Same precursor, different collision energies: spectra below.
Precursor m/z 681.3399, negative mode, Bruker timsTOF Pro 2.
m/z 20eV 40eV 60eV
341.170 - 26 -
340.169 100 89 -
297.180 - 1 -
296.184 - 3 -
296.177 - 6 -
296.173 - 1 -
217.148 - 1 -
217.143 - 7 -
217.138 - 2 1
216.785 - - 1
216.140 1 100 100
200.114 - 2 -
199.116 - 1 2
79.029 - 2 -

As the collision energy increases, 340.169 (C19H22N3O3-) gives way to 216.140 (C14H18NO-) as the dominant ion.
ADDUCT: [2M-H]-
FRAGMENTS: 340.169 C19H22N3O3-; 216.140 C14H18NO-
FORMULA: C19H23N3O3
SMILES: O=C(O)Cn1ccc(NC(=O)CC2CCC(c3ccccc3)CC2)n1
NAME: 2-{3-[2-(4-phenylcyclohexyl)acetamido]-1H-pyrazol-1-yl}acetic acid
